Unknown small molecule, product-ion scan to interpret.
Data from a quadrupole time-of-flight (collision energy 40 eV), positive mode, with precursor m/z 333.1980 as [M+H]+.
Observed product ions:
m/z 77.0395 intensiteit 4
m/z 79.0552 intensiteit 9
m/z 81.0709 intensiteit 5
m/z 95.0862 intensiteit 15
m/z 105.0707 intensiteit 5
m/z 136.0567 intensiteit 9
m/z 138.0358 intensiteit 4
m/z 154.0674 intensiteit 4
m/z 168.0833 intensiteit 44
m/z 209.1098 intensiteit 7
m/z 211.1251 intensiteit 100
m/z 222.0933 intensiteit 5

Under [M+H]+, neutral M equals 333.1980 - 1.0073 = 332.1907 Da.
Mass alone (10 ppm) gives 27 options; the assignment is C19H25FN2O2, error +2.2 ppm, RDBE 8.
Fragment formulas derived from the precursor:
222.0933 C12H13FNO2+, loss of C7H13N
211.1251 C11H16FN2O+, loss of C8H10O
209.1098 C11H14FN2O+, loss of C8H12O
168.0833 C9H11FNO+, loss of C10H15NO
154.0674 C8H9FNO+, loss of C11H17NO
138.0358 C7H5FNO+, loss of C12H21NO
136.0567 C8H7FN+, loss of C11H19NO2
95.0862 C7H11+, loss of C12H15FN2O2
81.0709 C6H9+, loss of C13H17FN2O2
Cleavage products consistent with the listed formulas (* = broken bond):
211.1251 *N1CCN(c2ccc(F)cc2OC)CC1
209.1098 *N1CCN(c2ccc(F)cc2OC)CC1
138.0358 *N(*)c1ccc(F)cc1OC
95.0862 *C1CC1C1CCC1
Taken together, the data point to COc1cc(F)ccc1N1CCN(C(=O)C2CC2C2CCC2)CC1 (C19H25FN2O2).
